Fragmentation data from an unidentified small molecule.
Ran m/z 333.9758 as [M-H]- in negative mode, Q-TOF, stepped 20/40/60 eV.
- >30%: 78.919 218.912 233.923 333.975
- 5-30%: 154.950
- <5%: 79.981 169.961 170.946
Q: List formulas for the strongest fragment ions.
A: 233.923 C6H5BrNO2S-; 218.912 C6H4BrO2S-; 78.919 Br-
Q: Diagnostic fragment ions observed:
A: 78.919 = bromide
Q: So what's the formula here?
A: C11H14BrNO4S
Q: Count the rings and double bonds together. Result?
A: 5
Q: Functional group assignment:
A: carboxylic acid; sulfonamide; benzene ring; aryl bromide
Q: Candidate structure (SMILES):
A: CC(C)C(NS(=O)(=O)c1ccc(Br)cc1)C(=O)O
Q: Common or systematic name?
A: 2-(4-bromobenzenesulfonamido)-3-methylbutanoic acid
